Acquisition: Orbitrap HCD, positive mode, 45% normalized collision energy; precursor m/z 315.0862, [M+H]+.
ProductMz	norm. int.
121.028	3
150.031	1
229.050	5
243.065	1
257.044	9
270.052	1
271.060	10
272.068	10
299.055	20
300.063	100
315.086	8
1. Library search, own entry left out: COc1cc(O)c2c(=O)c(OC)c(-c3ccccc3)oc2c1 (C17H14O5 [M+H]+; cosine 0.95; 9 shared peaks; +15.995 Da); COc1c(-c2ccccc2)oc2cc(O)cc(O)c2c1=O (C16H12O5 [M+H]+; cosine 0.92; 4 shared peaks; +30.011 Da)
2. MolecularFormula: C17H14O6
3. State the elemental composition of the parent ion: C17H15O6+
4. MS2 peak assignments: 300.063 C16H12O6+; 299.055 C16H11O6+; 272.068 C15H12O5+; 271.060 C15H11O5+; 257.044 C14H9O5+
5. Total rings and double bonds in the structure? 11
6. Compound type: Flavonoids
7. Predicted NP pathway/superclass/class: Shikimates and Phenylpropanoids > Flavonoids > Flavonols
8. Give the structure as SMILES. COc1cc(O)c2c(=O)c(OC)c(-c3ccc(O)cc3)oc2c1
9. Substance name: Kumatakenin
10. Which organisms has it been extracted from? Glycyrrhiza glabra, Chiliadenus iphionoides, Glycyrrhiza aspera and others
